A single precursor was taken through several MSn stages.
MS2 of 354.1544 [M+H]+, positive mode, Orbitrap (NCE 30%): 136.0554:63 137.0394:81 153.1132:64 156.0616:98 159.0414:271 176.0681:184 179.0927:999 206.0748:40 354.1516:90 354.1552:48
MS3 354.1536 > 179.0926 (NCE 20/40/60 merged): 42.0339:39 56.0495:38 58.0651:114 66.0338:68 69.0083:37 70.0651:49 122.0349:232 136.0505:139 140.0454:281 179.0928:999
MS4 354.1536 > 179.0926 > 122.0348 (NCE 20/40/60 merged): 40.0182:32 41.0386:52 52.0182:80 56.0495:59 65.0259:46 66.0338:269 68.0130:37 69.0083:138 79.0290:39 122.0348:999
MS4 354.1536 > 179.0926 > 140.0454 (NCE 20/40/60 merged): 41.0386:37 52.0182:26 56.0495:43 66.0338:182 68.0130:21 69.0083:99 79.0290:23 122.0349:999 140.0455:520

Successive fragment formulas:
C16H19F3N5O+ -(C8H8F3N)-> C8H11N4O+ -(C3H7N)-> C5H4N3O+
So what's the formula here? C16H18F3N5O. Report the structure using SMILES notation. FC(F)(F)c1ccccc1CNC(=O)Nc1cc2n(n1)CCN(C)C2.
